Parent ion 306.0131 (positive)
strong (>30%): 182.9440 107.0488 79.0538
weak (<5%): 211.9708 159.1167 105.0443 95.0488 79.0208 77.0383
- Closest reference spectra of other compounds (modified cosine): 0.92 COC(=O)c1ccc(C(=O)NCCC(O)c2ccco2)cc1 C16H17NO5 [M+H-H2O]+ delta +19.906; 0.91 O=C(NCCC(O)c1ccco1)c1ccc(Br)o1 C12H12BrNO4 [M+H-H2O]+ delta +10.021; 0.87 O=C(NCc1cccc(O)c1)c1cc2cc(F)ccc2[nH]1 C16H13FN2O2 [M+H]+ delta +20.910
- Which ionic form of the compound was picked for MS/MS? [M+H-H2O]+
- What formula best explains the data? C14H14BrNO3
- Can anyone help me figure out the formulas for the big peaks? 182.9440 C7H4BrO+; 107.0488 C7H7O+; 79.0538 C6H7+
- Detected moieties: amide; alcohol; benzene ring; furan; aryl bromide
- Structure, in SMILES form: O=C(NCCC(O)c1ccoc1)c1cccc(Br)c1
- MS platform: Orbitrap ID-X
- Which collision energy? 30% (normalized)
